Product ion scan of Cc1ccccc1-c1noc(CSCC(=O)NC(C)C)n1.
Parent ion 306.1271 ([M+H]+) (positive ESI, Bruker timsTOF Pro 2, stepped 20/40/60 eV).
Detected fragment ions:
72.081|7.8 <C4H10N+>
104.017|56.8 <C3H6NOS+>
116.050|2.9
118.066|2.7
132.013|5.3
133.076|6.0 <C8H9N2+>
146.064|100.0 <C6H12NOS+>
174.059|17.6
Ion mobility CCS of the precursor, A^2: 172.5
